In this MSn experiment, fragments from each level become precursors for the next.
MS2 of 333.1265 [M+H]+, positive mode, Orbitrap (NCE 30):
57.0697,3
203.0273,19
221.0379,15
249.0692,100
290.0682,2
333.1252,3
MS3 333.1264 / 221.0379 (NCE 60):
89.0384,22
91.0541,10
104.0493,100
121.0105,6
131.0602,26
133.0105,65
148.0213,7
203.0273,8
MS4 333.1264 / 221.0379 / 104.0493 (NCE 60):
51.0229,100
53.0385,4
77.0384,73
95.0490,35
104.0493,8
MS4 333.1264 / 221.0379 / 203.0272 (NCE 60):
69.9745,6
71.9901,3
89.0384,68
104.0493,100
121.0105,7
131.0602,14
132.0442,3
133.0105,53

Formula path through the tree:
C17H21N2O3S+, minus C7H12O gives C10H9N2O2S+, minus H2O gives C10H7N2OS+
Identify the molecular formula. C17H20N2O3S. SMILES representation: CCCCC(=O)Nc1nc(-c2ccccc2)c(C(=O)OCC)s1.
